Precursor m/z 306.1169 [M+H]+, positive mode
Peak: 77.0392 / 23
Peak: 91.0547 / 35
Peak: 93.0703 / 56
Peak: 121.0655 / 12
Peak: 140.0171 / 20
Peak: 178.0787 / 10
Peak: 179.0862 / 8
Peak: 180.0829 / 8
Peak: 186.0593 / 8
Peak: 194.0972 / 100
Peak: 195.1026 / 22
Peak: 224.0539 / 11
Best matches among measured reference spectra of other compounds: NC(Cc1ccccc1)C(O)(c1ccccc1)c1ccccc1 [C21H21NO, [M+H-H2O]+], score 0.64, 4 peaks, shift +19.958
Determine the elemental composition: C16H19NO3S
Which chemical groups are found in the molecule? sulfone, alcohol, aniline nitrogen, benzene ring
Can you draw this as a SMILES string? CCS(=O)(=O)c1ccccc1NCc1ccccc1CO
Instrument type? Bruker timsTOF Pro 2
Energy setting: 40 eV
CCS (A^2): 166.4
